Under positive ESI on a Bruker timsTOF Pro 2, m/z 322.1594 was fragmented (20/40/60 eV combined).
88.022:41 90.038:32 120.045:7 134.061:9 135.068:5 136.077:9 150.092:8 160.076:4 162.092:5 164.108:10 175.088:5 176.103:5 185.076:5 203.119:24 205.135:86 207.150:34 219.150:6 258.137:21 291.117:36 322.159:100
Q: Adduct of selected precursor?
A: [M+H]+
Q: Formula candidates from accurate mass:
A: C16H23N3O2S (+3.2 ppm), C11H21F2N7S (-8.1 ppm), C13H24F5NS (-8.8 ppm); 33 CHNOPSFCl formulas within 10 ppm
Q: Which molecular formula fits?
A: C16H23N3O2S
Q: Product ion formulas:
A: 291.117 C15H19N2O2S+; 258.137 C15H18N2O2+; 207.150 C12H19N2O+; 205.135 C12H17N2O+; 203.119 C12H15N2O+; 164.108 C10H14NO+; 90.038 C3H8NS+; 88.022 C3H6NS+
Q: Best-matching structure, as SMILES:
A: CCOc1ccccc1N1CCN(C(=O)C2CSCN2)CC1
